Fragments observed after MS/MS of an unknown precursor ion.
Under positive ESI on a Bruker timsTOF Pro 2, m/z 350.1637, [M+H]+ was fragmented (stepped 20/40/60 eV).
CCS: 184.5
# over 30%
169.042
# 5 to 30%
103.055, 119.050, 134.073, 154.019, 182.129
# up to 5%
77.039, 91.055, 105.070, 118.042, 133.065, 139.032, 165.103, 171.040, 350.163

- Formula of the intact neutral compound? C18H24ClN3O2
- Structure, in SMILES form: C1C(Cc2nnc(C)o2)CCC1NC(C)c1ccc(OC)c(Cl)c1
